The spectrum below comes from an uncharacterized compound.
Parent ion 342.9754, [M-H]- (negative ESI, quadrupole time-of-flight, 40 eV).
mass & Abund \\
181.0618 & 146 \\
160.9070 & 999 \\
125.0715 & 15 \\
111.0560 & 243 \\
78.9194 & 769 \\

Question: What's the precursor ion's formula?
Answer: C12H12BrN2O3S-
Question: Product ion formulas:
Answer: 181.0618 C8H9N2O3-, 160.9070 C4H2BrS-, 111.0560 C5H7N2O-, 78.9194 Br-
Question: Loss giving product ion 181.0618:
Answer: C4H3BrS
Question: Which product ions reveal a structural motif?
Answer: 78.9194 = bromide
Question: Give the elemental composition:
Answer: C12H13BrN2O3S
Question: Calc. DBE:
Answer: 7
Question: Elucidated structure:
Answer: CC(C)N1C(=O)CC(NC(=O)c2sccc2Br)C1=O
